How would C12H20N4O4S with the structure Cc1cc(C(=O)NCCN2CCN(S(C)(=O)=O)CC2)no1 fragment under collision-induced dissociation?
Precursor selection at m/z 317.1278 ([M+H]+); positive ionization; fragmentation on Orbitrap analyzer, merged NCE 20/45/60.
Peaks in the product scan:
Low (0-5%): 112.0993,110.0235,99.0915,68.0492
Mid (5-30%): 70.0285,45.0334
High (30-100%): 317.1277,153.0657,128.0341,109.0395
